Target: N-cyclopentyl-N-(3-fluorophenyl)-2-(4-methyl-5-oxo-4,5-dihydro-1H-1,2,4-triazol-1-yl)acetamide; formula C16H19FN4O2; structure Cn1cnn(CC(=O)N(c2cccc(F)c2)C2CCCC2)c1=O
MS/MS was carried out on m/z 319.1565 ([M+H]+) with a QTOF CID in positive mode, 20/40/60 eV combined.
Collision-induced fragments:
112.051 999
124.056 50
140.046 226
233.084 43
251.095 445
319.157 231
